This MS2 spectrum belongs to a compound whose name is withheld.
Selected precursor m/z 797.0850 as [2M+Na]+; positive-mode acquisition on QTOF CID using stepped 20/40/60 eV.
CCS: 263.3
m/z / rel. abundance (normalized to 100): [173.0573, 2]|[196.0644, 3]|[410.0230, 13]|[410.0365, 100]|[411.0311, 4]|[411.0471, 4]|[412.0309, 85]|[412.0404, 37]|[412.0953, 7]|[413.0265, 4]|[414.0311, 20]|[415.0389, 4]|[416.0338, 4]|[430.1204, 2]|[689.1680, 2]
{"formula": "C14H19BrClN5O", "groups": "amide; pyrazole; aryl chloride; aryl bromide", "smiles": "c1(C)c(Cl)c(C)nn1CCNC(=O)Cn1nc(C)c(Br)c1C"}
